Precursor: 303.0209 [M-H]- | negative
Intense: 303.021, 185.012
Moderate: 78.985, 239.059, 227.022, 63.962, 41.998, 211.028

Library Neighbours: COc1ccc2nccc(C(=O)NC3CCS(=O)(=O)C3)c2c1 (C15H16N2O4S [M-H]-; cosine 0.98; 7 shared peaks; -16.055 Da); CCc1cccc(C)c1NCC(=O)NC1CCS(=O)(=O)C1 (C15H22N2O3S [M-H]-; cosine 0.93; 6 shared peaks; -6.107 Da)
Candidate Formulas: C10H13N2O5PS (-0.3 ppm), C11H13ClN2O4S (-0.9 ppm), C12H6ClFN6O (+2.0 ppm); 42 CHNOPSFCl formulas within 5 ppm
Formula: C11H13ClN2O4S
Diagnostic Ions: 41.998 = cyanate
Groups: amide; sulfone; methoxy; pyridine; aryl chloride
Smiles: COc1ncc(C(=O)NC2CCS(=O)(=O)C2)cc1Cl
Instrument: Orbitrap ID-X
Collision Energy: 20% (normalized)
